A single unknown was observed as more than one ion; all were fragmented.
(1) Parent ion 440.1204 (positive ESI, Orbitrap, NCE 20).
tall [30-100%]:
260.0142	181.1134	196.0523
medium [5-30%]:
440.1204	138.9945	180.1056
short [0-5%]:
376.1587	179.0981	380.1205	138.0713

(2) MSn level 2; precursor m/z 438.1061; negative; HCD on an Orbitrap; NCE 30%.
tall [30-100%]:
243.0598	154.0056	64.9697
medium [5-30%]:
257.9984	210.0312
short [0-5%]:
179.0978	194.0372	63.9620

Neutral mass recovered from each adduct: 439.1131 from 440.1204 as [M+H]+; 439.1134 from 438.1061 as [M-H]-.
Formula	C20H23ClFN3O3S
Fragments	from the [M-H]- precursor, 64.9697 HO2S-
Smiles	O=C(NCCCS(=O)(=O)N1CCN(c2ccc(F)cc2)CC1)c1ccc(Cl)cc1
